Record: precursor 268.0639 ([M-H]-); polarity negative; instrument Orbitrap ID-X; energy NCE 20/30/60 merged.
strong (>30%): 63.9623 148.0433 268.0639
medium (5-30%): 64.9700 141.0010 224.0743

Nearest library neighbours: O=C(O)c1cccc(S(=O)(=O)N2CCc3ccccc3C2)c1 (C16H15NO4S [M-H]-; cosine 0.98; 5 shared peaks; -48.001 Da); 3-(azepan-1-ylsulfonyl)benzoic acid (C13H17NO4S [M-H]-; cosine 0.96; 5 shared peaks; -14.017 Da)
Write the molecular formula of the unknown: C12H15NO4S
Major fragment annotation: 148.0433 C5H10NO2S-, 64.9700 HO2S-, 63.9623 O2S-
Groups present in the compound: carboxylic acid; sulfonamide; benzene ring; piperidine
Top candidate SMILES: O=C(O)c1cccc(S(=O)(=O)N2CCCCC2)c1
